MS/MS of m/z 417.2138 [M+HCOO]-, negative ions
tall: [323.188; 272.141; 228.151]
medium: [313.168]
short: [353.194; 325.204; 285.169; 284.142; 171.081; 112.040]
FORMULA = C20H28N4O3
FRAGMENTS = 323.188 C19H23N4O-; 272.141 C15H18N3O2-; 228.151 C14H18N3-
SMILES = Cc1nn(C(C)(C)C)c2nc(C3CC3)cc(C(=O)N3CC(O)CC3CO)c12
INSTRUMENT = Bruker timsTOF Pro 2
COLLISION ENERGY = 40 eV
CCS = 208.4
